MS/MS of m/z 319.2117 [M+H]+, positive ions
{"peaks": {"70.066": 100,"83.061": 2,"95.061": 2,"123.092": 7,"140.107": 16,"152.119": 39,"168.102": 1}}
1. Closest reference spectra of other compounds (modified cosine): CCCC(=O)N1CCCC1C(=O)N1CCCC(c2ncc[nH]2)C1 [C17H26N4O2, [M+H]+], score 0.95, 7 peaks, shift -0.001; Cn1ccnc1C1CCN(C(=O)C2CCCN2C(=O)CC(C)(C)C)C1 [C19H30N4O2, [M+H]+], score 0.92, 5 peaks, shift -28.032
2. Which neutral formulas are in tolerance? C12H27ClN8 (-0.9 ppm), C17H26N4O2 (-3.6 ppm), C10H26N10S (-5.8 ppm), C14H27FN4O3 (-7.2 ppm), C12H26N6O4 (+9.0 ppm); 15 CHNOPSFCl formulas within 10 ppm
3. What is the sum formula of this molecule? C17H26N4O2
4. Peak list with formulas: 152.119 C8H14N3+; 140.107 C8H14NO+; 70.066 C4H8N+
5. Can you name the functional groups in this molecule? amide; pyrrolidine; imidazole
6. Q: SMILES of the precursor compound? CCCC(=O)N1CCCC1C(=O)N1CCC(c2nccn2C)C1
7. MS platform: Bruker timsTOF Pro 2
8. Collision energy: 40 eV
9. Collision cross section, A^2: 174.6
